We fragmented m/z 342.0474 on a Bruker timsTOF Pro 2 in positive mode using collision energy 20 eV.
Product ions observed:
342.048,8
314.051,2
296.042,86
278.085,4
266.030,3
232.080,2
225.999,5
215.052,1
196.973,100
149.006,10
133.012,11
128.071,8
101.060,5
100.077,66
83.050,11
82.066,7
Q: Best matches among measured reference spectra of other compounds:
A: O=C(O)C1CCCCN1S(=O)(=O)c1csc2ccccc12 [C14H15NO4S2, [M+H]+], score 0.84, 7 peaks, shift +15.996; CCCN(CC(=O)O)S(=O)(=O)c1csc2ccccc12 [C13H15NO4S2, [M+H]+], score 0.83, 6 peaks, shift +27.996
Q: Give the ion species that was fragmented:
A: [M+H]+
Q: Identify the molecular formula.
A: C14H15NO5S2
Q: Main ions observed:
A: 296.042 C13H14NO3S2+, 196.973 C8H5O2S2+, 133.012 C8H5S+, 100.077 C5H10NO+, 83.050 C5H7O+
Q: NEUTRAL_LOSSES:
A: CH2O2 (formic acid (or H2O + CO)) to 296.042
Q: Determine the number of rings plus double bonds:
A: 8
Q: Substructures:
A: carboxylic acid, sulfonamide, benzene ring, thiophene
Q: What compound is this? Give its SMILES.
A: O=C(O)C(NS(=O)(=O)c1csc2ccccc12)C1CCOC1
Q: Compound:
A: 2-(1-benzothiophene-3-sulfonamido)-2-(oxolan-3-yl)acetic acid
